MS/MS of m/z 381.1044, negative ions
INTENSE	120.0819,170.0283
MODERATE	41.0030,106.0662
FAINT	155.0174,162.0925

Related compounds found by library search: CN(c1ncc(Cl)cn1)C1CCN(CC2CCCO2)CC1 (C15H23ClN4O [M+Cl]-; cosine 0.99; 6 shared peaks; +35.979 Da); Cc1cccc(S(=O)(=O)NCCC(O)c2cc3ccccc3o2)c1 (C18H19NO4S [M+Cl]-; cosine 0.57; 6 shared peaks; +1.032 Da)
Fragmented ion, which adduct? [M+Cl]-
Formulas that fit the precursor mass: C18H22N2O3S (-0.3 ppm), C10H24ClFN6O2S (-1.2 ppm), C15H23FN2O4S (-3.6 ppm), C11H19FN8O2S (+4.1 ppm); 39 CHNOPSFCl formulas within 5 ppm
Formula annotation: C18H22N2O3S
Precursor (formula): C18H22ClN2O3S-
Note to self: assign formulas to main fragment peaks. 170.0283 C7H8NO2S-; 155.0174 C7H7O2S-; 120.0819 C8H10N-; 106.0662 C7H8N-; 41.0030 C2HO-
Structure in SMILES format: Cc1ccc(S(=O)(=O)NCCC(=O)Nc2c(C)cccc2C)cc1
Which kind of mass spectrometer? Orbitrap ID-X
Energy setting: NCE 60%
